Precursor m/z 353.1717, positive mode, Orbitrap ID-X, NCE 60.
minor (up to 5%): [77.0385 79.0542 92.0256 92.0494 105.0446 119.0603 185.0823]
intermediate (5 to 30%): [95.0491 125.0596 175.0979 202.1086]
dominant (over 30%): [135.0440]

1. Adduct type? [M+H]+
2. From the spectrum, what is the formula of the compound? C18H20N6O2
3. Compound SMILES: CCc1nc(C2CN(C(=O)c3ccc(OC)cc3)Cc3cn[nH]c32)n[nH]1
